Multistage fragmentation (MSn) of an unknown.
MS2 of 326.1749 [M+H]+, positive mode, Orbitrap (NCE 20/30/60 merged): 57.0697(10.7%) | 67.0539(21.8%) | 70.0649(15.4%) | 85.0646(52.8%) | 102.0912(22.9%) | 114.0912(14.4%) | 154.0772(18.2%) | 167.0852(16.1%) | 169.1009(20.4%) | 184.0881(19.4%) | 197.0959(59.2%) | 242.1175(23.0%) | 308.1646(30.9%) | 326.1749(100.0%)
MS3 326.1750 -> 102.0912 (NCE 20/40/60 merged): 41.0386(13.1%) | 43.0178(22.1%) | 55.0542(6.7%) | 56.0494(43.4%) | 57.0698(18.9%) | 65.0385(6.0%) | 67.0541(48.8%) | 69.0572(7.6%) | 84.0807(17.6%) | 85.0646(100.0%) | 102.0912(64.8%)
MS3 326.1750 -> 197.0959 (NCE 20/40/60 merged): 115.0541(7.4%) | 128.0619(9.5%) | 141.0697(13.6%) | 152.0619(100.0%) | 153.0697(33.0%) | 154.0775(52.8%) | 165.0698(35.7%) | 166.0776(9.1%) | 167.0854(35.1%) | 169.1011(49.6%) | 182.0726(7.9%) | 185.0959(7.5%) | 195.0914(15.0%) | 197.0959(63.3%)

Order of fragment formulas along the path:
C20H24NO3+ -(C15H12O2)-> C5H12NO+
C20H24NO3+ -(C6H11NO2)-> C14H13O+
Formula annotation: C20H23NO3
Which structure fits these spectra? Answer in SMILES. c1cc(-c2ccc(C)cc2)ccc1OCC(=O)NCC1CCCO1
Substance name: 2-[4-(4-methylphenyl)phenoxy]-N-(oxolan-2-ylmethyl)acetamide
